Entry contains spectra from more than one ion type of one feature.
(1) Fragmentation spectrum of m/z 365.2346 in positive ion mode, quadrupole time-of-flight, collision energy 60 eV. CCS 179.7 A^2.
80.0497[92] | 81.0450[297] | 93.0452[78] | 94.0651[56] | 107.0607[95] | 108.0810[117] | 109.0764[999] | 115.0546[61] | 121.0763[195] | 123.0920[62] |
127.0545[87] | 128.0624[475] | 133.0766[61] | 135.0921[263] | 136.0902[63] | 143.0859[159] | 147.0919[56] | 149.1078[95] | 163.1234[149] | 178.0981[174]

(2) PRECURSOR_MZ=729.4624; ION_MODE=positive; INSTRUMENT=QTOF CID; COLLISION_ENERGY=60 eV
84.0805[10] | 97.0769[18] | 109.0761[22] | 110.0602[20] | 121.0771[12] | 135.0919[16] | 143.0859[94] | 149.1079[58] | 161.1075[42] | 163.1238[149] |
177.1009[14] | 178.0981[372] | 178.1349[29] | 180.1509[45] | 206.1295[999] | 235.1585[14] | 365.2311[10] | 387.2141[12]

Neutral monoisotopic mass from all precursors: 364.2273 from 365.2346 as [M+H]+, 364.2276 from 729.4624 as [2M+H]+.
- Provide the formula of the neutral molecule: C22H28N4O
- Key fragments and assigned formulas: from the [M+H]+ precursor, 135.0921 C8H11N2+; 128.0624 C10H8+; 121.0763 C7H9N2+; 109.0764 C6H9N2+; 81.0450 C4H5N2+
- Identify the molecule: N-{1H,1aH,2H,3H,7bH-cyclopropa[a]naphthalen-1-yl}-4-(1-ethyl-1H-pyrazol-4-yl)piperidine-1-carboxamide
- Canonical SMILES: CCn1cc(C2CCN(C(=O)NC3C4CCc5ccccc5C43)CC2)cn1
